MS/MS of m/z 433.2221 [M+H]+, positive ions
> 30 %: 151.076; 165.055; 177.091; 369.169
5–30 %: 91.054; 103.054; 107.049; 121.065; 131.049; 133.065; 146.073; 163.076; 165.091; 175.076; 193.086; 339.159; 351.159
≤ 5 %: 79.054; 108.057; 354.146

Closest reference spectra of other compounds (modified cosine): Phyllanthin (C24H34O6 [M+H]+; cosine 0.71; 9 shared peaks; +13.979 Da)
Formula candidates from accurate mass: C24H32O7 (0.0 ppm), C22H34F2O4S (+0.5 ppm), C17H35ClF2N4O2S (+2.5 ppm); 63 CHNOPSFCl formulas within 5 ppm
Empirical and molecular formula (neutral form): C24H32O7
Major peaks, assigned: 369.169 C22H25O5+; 177.091 C11H13O2+; 165.055 C9H9O3+; 163.076 C10H11O2+; 151.076 C9H11O2+
Structural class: Lignans, neolignans and related compounds / Dibenzylbutane lignans
What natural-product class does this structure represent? Shikimates and Phenylpropanoids > Lignans > Dibenzylbutane lignans
What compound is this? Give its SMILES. COCC(Cc1ccc(OC)c(OC)c1)C(COC)Cc1cc(OC)c2c(c1)OCO2
Common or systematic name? Niranthin
Occurs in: Phyllanthus niruri, Phyllanthus urinaria and 2 more
Which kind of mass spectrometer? Orbitrap ID-X
Which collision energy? merged NCE 15/20/60
